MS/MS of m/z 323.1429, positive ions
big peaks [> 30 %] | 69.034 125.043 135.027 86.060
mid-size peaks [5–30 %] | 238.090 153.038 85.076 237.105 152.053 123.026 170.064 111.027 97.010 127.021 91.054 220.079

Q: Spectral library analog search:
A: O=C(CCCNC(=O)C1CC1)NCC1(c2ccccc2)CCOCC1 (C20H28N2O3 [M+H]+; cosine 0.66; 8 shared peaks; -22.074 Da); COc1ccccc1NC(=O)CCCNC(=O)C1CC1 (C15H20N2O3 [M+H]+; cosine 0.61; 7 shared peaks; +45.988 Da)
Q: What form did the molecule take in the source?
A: [M+H]+
Q: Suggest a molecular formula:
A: C16H22N2O3S
Q: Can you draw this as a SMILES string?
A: O=C(CCCNC(=O)C1CC1)NCC1OCCc2sccc21
Q: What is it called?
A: 4-(cyclopropylformamido)-N-({4H,6H,7H-thieno[3,2-c]pyran-4-yl}methyl)butanamide
Q: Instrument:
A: Bruker timsTOF Pro 2
Q: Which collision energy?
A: 40 eV
Q: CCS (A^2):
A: 174.0
